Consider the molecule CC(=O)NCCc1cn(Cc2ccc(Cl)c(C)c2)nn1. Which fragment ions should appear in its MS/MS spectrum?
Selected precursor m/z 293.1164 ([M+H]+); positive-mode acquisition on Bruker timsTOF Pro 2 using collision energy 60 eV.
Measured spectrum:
mz,intensity,formula
77.0398,43,C6H5+
102.0473,6,C8H6+
103.0552,64,C8H7+
104.0627,27,C8H8+
139.0317,100,C8H8Cl+
